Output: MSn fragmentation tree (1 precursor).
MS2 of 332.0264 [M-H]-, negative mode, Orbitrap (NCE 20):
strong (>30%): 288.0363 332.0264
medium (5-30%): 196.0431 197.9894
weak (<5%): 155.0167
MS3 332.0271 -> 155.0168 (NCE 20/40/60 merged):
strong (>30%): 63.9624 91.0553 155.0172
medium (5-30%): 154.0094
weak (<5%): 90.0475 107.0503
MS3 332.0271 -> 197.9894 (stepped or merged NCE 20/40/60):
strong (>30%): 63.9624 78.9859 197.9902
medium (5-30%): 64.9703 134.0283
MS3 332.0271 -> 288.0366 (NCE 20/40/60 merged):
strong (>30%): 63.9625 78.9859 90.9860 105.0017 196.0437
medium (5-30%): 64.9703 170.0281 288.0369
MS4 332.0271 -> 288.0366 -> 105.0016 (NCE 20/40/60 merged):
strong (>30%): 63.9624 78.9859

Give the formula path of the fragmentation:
C12H14NO6S2- -(C5H7NO4S)-> C7H7O2S-
C12H14NO6S2- -(C8H6O2)-> C4H8NO4S2-
C12H14NO6S2- -(CO2)-> C11H14NO4S2- -(C8H9NO2S)-> C3H5O2S-
Identify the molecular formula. C12H15NO6S2
Structure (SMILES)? Cc1cc(C(=O)O)ccc1S(=O)(=O)N1CCS(=O)(=O)CC1
